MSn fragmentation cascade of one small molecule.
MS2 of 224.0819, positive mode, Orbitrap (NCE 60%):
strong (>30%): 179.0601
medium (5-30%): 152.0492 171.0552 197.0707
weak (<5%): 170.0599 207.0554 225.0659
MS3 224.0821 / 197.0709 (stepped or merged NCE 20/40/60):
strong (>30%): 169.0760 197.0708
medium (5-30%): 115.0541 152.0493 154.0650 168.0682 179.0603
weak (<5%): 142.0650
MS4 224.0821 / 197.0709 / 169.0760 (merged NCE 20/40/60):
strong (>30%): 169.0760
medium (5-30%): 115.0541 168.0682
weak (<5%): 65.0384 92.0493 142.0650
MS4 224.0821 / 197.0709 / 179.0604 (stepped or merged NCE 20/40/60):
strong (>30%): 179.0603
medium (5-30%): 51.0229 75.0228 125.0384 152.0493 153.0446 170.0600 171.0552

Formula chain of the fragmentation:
C13H10N3O+, minus CHN gives C12H9N2O+, minus CO gives C11H9N2+
C13H10N3O+, minus CHN gives C12H9N2O+, minus H2O gives C12H7N2+
Adduct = [M+H]+
Formula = C13H9N3O
Class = Organoheterocyclic compounds > Diazanaphthalenes
Smiles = NC(=O)c1cccc2nc3ccccc3nc12
Name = phenazine-1-carboxamide
